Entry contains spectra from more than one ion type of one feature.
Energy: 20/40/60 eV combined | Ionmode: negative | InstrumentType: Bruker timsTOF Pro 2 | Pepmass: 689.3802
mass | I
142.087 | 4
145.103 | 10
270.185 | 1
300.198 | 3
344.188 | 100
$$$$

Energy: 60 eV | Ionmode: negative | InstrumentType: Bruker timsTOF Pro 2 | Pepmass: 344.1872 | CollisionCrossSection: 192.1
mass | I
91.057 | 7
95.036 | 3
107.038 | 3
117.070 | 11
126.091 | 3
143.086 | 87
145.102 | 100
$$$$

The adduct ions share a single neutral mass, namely 345.1937 from 689.3802 as [2M-H]-, 345.1945 from 344.1872 as [M-H]-.
What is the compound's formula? C20H27NO4. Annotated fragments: from the [M-H]- precursor, 145.102 C11H13-; 143.086 C11H11-; 126.091 C7H12NO-; 117.070 C9H9-. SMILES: CC1CC(C(=O)N2CCC(Cc3ccccc3C(=O)O)CC2)CCO1.
